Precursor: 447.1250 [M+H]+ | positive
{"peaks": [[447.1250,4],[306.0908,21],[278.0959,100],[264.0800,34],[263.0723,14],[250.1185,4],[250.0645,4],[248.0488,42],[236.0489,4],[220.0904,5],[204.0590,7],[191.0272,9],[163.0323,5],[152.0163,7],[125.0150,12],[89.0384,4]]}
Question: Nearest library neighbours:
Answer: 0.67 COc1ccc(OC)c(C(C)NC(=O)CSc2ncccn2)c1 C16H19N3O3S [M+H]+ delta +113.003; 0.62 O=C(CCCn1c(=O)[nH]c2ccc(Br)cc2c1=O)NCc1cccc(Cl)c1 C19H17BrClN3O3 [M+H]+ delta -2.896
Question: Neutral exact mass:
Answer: 446.1179
Question: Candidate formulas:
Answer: C21H23ClN4O3S (-0.5 ppm), C13H27ClN6O5S2 (+1.0 ppm), C16H24Cl2N8OS (+1.4 ppm), C17H25ClF2O9 (+4.9 ppm); 158 CHNOPSFCl formulas within 5 ppm
Question: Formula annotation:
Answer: C21H23ClN4O3S
Question: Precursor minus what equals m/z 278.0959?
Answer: C8H8ClNO
Question: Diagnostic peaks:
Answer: 125.0150 = chlorobenzyl
Question: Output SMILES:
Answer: n1(C)c(=O)c2c(SCC(=O)NCc3ccccc3Cl)c(CCC)cnc2n(C)c1=O
Question: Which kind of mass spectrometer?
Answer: Orbitrap ID-X, MSn scans merged into one pseudo-MS2
Question: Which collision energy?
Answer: NCE 20/30/40/60 merged
